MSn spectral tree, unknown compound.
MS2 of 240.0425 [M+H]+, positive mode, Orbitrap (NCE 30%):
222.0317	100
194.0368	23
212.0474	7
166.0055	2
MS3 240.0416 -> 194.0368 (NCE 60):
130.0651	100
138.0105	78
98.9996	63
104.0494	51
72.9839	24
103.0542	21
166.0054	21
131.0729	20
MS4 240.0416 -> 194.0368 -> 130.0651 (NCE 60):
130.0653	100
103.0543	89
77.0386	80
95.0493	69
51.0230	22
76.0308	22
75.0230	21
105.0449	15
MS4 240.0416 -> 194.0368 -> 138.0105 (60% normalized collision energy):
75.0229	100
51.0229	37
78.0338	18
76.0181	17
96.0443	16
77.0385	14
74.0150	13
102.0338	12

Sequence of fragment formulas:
C11H11ClNO3+ -(CH2O2)-> C10H9ClNO+ -(CHClO)-> C9H8N+
C11H11ClNO3+ -(CH2O2)-> C10H9ClNO+ -(C3H4O)-> C7H5ClN+
From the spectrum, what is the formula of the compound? C11H10ClNO3. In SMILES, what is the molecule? O=C(O)c1cc(N2CCCC2=O)ccc1Cl. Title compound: 2-CHLORO-5-(2-OXOPYRROLIDIN-1-YL)BENZOIC ACID.
